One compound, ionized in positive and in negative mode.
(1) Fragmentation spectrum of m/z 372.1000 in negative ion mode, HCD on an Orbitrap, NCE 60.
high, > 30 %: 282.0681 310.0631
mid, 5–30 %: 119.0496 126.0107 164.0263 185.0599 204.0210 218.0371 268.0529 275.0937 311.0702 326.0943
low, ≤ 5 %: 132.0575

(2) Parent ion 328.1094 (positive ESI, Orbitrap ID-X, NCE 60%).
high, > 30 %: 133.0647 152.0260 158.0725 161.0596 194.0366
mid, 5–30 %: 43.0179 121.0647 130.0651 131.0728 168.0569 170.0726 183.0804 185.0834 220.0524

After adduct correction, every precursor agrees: 327.1018 from 372.1000 as [M+HCOO]-; 327.1021 from 328.1094 as [M+H]+.
Provide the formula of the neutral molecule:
C19H18ClNO2
Main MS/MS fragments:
from the [M+H]+ precursor, 220.0524 C12H11ClNO+, 194.0366 C10H9ClNO+, 161.0596 C10H9O2+, 152.0260 C8H7ClN+, 133.0647 C9H9O+
Resolved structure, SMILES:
COc1ccc(C2CC(=O)C=C(Nc3ccc(Cl)cc3)C2)cc1
Which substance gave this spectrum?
3-(4-chloroanilino)-5-(4-methoxyphenyl)-2-cyclohexen-1-one
